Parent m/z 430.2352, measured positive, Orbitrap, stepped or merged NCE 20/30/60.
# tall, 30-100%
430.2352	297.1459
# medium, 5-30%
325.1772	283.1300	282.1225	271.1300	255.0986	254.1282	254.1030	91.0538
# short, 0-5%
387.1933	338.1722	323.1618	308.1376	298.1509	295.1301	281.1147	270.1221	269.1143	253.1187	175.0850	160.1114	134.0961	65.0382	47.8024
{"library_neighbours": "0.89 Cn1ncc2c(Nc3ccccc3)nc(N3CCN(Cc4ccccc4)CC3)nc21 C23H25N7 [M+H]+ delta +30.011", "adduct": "[M+H]+", "candidate_formulas": "C24H27N7O (+0.5 ppm), C16H31N9O3S (+2.0 ppm), C23H37ClFNOS (+2.5 ppm), C23H31F4NO2 (-2.7 ppm), C13H29F2N9O5 (+4.5 ppm); 43 CHNOPSFCl formulas within 5 ppm", "formula": "C24H27N7O", "fragments": "325.1772 C17H21N6O+, 297.1459 C15H17N6O+, 283.1300 C14H15N6O+, 282.1225 C14H14N6O+, 271.1300 C13H15N6O+, 255.0986 C12H11N6O+, 254.1030 C13H12N5O+, 91.0538 C7H7+", "groups": "methoxy; tertiary amine; aniline nitrogen; benzene ring; piperazine; pyrazole; pyrimidine", "smiles": "COc1ccc(Nc2nc(N3CCN(Cc4ccccc4)CC3)nc3c2cnn3C)cc1"}
